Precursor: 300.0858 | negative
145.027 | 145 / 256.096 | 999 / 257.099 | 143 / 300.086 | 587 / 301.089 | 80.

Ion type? [M-H]-
Possible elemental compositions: C10H20ClNO7 (+0.8 ppm), C14H14F3NO3 (+1.7 ppm), C10H21FNO4PS (+5.9 ppm), C9H17F2N3O4S (+7.6 ppm), C20H12FNO (+9.2 ppm); 45 CHNOPSFCl formulas within 10 ppm
Which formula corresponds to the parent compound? C14H14F3NO3
Structural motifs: carboxylic acid; amide; benzene ring; piperidine; trifluoromethyl
Compound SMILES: O=C(O)C1CCCN(C(=O)c2ccc(C(F)(F)F)cc2)C1
MS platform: Bruker timsTOF Pro 2
Collision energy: 20 eV
CCS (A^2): 166.3
